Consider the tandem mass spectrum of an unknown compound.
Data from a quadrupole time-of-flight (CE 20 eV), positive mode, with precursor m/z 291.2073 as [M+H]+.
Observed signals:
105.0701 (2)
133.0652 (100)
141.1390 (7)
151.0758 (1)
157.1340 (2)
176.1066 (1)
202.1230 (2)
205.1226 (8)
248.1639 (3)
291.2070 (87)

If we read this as [M+H]+, the neutral should be 291.2073 - 1.0073 = 290.2000 Da.
Formula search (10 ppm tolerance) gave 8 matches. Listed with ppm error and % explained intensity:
C10H26N8S -0.3 ppm, 13%
C14H27FN2O3 -1.9 ppm, 7%
C17H26N2O2 +2.1 ppm, 100%
C12H27ClN6 +5.0 ppm, 95%
C10H23FN8O +7.4 ppm, 12%
Taking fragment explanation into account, C17H26N2O2 ranks highest (+2.1 ppm; RDBE 6).
Fragment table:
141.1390 C8H17N2+, loss of C9H10O2
133.0652 C9H9O+, loss of C8H18N2O
Structural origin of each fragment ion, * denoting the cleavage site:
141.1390 *CC(CC)N1CCN(*)CC1
133.0652 *C(=O)c1ccccc1CC
The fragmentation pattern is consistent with CCc1ccccc1C(=O)N1CCN(C(CC)CO)CC1, formula C17H26N2O2.
Because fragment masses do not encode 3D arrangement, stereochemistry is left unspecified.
